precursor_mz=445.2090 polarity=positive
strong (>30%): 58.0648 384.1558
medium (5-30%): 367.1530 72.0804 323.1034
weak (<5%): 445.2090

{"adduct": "[M+H]+", "formula": "C22H28N4O6", "diagnostic_ions": "58.0648 = dimethyliminium", "rdbe": "11", "class": "Anthraquinones", "smiles": "C[N+](C)([O-])CCNc1ccc(NCC[N+](C)(C)[O-])c2c1C(=O)c1c(O)ccc(O)c1C2=O", "name": "Banoxantrone", "instrument": "Orbitrap ID-X", "collision_energy": "NCE 15%"}
